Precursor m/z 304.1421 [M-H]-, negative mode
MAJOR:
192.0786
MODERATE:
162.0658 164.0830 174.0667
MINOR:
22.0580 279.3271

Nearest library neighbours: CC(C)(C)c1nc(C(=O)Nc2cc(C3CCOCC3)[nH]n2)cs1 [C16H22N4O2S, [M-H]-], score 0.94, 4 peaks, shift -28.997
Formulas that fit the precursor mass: C14H19N5O3 (+1.9 ppm), C12H21F2N5S (+2.6 ppm), C10H23F3N3O2P (+4.5 ppm), C11H23N5O3S (-9.1 ppm); 19 CHNOPSFCl formulas within 10 ppm
Empirical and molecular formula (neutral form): C14H19N5O3
Report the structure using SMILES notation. CCn1cc(OC2COCC2NC(=O)c2n[nH]cc2C)cn1
Which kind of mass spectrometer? Bruker timsTOF Pro 2
Which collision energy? 20 eV
CCS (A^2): 176.9
